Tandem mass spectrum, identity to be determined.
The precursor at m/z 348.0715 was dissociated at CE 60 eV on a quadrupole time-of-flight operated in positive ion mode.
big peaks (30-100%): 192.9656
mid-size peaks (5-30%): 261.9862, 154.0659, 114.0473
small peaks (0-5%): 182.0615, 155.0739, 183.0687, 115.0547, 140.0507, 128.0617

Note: [M+H]+ assumed; M = 348.0715 - 1.0073 = 347.0642 Da.
Allowing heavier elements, C16H18BrN3O fits at +2.6 ppm (RDBE 9).
Interpreting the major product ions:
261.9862 C12H9BrNO+, loss of C4H10N2
182.0615 C12H8NO+, loss of C4H11BrN2
155.0739 C11H9N+, loss of C5H10BrN2O
154.0659 C11H8N+, loss of C5H11BrN2O
Bond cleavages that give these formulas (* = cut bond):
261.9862 *C(=O)c1ccc(-c2ccc(Br)cc2)n1C
182.0615 *C(=O)c1ccc(-c2ccc(*)cc2)n1C
155.0739 *c1ccc(-c2ccc(*)n2C)cc1
154.0659 *c1ccc(-c2ccc(*)n2C)cc1
Thus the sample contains (3R)-1-[5-(4-bromophenyl)-1-methyl-1H-pyrrole-2-carbonyl]pyrrolidin-3-amine (C16H18BrN3O), drawn as NC1CCN(C(=O)c2ccc(-c3ccc(Br)cc3)n2C)C1.
